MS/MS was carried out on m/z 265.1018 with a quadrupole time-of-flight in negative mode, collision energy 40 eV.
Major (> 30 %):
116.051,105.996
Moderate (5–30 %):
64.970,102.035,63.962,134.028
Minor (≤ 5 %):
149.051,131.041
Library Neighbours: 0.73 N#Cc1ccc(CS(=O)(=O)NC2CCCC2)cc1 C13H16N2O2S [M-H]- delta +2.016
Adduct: [M-H]-
Formula: C13H18N2O2S
Smiles: CC(C)C(C)NS(=O)(=O)Cc1ccc(C#N)cc1
